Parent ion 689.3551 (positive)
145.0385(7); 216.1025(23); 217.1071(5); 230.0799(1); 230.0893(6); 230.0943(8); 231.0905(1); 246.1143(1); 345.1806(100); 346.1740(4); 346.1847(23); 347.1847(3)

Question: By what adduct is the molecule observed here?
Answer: [2M+H]+
Question: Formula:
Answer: C19H24N2O4
Question: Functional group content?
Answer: carboxylic acid, amide, lactam, benzene ring, piperidine
Question: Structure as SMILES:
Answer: O=C(O)C1CCN(C(=O)c2ccc(CN3CCCCC3=O)cc2)CC1
Question: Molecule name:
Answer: 1-{4-[(2-oxopiperidin-1-yl)methyl]benzoyl}piperidine-4-carboxylic acid
Question: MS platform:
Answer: Bruker timsTOF Pro 2
Question: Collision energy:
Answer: 40 eV
Question: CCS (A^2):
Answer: 259.0
